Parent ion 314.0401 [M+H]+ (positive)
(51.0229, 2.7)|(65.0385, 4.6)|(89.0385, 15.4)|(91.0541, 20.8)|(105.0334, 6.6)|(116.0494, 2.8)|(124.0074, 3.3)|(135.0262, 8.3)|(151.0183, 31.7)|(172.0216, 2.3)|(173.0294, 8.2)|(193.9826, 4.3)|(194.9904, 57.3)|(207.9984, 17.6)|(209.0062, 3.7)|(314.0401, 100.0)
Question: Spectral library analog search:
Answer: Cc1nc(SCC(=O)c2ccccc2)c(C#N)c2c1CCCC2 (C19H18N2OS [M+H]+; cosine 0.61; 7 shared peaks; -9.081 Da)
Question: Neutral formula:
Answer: C17H12ClNOS
Question: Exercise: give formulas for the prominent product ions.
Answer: 207.9984 C10H7ClNS+; 173.0294 C10H7NS+; 135.0262 C8H7S+; 91.0541 C7H7+; 89.0385 C7H5+
Question: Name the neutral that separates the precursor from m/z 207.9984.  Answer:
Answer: C7H6O
Question: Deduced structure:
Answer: O=C(CSc1ccnc2cc(Cl)ccc12)c1ccccc1
Question: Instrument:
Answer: Orbitrap ID-X, MSn scans merged into one pseudo-MS2
Question: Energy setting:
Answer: merged NCE 20/40/45/60
